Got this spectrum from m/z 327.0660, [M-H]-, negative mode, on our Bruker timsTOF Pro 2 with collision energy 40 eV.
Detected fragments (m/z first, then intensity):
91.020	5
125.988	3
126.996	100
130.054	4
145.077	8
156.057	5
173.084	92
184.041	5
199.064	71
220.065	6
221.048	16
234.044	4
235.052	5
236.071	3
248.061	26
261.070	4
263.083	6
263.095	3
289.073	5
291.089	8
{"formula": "C16H13ClN4O2", "name": "3-chloro-4-hydroxy-N-[3-(5-methyl-1H-1,2,4-triazol-3-yl)phenyl]benzamide", "smiles": "Cc1nc(-c2cccc(NC(=O)c3ccc(O)c(Cl)c3)c2)n[nH]1"}
